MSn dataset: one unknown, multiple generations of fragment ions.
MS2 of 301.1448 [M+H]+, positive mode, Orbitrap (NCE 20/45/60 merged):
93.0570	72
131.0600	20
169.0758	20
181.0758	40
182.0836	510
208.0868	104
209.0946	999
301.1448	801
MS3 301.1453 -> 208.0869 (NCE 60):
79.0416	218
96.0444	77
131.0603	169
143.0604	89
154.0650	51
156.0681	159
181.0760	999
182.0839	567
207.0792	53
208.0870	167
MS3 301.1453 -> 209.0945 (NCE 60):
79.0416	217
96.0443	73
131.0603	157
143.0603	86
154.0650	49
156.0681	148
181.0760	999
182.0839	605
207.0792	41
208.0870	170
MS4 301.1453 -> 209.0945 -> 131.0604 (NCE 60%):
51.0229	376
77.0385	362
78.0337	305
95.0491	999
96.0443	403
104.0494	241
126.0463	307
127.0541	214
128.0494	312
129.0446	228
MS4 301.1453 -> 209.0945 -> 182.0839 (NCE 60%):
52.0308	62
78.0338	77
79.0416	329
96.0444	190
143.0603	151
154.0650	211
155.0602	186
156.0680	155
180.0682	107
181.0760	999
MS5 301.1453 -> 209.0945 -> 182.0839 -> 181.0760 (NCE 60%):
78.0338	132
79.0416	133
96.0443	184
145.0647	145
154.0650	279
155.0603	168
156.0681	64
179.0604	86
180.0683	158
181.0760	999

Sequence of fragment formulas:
C19H17N4+ -(C6H7N)-> C13H10N3+
C19H17N4+ -(C6H6N)-> C13H11N3+ -(CHN)-> C12H10N2+ -(H)-> C12H9N2+
- Predicted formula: C19H16N4
- Output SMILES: c1cncc(CNc2ccc(-c3cn4ccccc4n3)cc2)c1
